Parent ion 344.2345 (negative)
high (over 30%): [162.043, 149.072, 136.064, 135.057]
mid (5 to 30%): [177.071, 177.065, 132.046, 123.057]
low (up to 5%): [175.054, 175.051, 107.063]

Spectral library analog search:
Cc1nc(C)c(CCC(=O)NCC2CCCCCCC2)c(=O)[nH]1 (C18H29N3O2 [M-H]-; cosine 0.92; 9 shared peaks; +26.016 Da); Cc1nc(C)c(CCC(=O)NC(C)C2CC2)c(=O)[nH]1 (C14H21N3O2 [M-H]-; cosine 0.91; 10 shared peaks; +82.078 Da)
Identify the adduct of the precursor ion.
[M-H]-
Elemental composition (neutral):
C20H31N3O2
Which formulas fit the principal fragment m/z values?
162.043 C8H6N2O2-; 149.072 C8H9N2O-; 136.064 C7H8N2O-; 135.057 C7H7N2O-; 123.057 C6H7N2O-
2D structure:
Cc1nc(C)c(CCC(=O)N2CCCC2CC2CCCCC2)c(=O)[nH]1
Instrument:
Bruker timsTOF Pro 2
CE:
60 eV
Collision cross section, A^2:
185.8
